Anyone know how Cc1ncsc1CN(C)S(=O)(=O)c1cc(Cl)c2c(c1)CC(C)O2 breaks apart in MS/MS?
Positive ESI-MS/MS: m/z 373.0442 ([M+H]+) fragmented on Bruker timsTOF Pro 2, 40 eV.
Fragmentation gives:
MZ 100.022, relInt 13, id C4H6NS+; MZ 112.022, relInt 8, id C5H6NS+; MZ 113.030, relInt 100, id C5H7NS+; MZ 127.033, relInt 14, id C5H7N2S+; MZ 141.048, relInt 19, id C6H9N2S+
MZ 167.026, relInt 15, id C9H8ClO+; MZ 183.021, relInt 11; MZ 230.988, relInt 18, id C9H8ClO3S+; MZ 373.045, relInt 11, id C15H18ClN2O3S2+
